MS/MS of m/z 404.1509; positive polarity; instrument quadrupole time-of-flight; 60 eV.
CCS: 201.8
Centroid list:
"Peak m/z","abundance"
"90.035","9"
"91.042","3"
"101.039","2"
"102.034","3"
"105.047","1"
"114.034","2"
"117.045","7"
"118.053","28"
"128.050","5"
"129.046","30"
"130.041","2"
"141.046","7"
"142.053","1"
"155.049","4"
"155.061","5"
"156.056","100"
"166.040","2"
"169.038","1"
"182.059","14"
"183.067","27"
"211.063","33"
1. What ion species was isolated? [M+H]+
2. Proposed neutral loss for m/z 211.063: C6H15N3O2S
3. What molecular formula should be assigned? C17H21N7O3S
4. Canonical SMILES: C1CN(C(=O)c2ccc(-n3ncc(C#N)c3N)cc2)CCN1S(=O)(=O)N(C)C
5. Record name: 4-[4-(5-amino-4-cyano-1H-pyrazol-1-yl)benzoyl]-N,N-dimethylpiperazine-1-sulfonamide
